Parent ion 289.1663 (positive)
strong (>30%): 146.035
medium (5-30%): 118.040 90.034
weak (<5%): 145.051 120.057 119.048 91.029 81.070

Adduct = [M+H]+
Candidate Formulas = C15H20N4O2 (+1.4 ppm), C13H25N2O3P (-4.4 ppm), C14H25ClN2O2 (-5.0 ppm); 15 CHNOPSFCl formulas within 10 ppm
Formula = C15H20N4O2
Precursor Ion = C15H21N4O2+
Smiles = CC1(C)CC(NC(=O)c2cnn3ncccc23)C(C)(C)O1
Instrument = Bruker timsTOF Pro 2
Collision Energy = 60 eV
Ccs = 169.2
